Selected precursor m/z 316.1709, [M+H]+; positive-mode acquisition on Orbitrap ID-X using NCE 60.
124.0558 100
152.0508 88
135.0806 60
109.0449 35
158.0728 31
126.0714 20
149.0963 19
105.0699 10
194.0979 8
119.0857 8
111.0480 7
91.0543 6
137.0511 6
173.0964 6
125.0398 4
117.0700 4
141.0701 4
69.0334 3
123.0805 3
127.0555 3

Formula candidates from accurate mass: C19H22FNO2 (+0.5 ppm), C9H20F3N7O2 (+1.8 ppm), C13H28Cl2FN3 (-2.6 ppm), C22H21NO (+4.2 ppm); 13 CHNOPSFCl formulas within 5 ppm. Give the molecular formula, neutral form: C19H22FNO2. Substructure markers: 109.0449 = fluorobenzyl; 91.0543 = benzyl/tropylium. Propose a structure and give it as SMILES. Fc1cccc(NC(=O)CCCc2ccc(OC)cc2C)c1C. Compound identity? N-(3-fluoro-2-methylphenyl)-4-(4-methoxy-2-methylphenyl)butanamide.
